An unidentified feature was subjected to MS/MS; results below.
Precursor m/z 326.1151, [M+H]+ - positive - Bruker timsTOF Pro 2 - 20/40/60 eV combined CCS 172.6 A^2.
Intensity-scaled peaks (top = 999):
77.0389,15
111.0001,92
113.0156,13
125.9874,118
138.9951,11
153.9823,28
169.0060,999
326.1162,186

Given [M+H]+, one obtains M = 326.1151 - 1.0073 = 325.1078 Da.
Elemental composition C16H20ClNO4 (-0.8 ppm, RDBE 7), picked from 56 formulas within 10 ppm.
Can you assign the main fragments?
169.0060 C8H6ClO2+, loss of C8H15NO2
125.9874 C6H3ClO+, loss of C10H18NO3
111.0001 C6H4Cl+, loss of C10H17NO4
Fragmentation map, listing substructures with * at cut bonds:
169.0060 *C(=O)c1ccc(Cl)cc1OC
125.9874 *Oc1cc(Cl)ccc1*
111.0001 *c1ccc(Cl)cc1*
Answer: 3-[1-(4-chloro-2-methoxybenzoyl)piperidin-3-yl]propanoic acid; C16H20ClNO4; COc1cc(Cl)ccc1C(=O)N1CCCC(CCC(=O)O)C1
Any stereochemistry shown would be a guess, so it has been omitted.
